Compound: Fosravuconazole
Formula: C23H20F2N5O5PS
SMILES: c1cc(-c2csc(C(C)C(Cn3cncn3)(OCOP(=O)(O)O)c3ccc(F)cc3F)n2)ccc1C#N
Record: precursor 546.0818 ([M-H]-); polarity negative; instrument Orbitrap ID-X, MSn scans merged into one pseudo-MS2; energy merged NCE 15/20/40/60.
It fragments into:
+++ (30-100%): 78.9586 [O3P-] 96.9690 [H2O4P-]. + (0-5%): 62.9638 [O2P-].
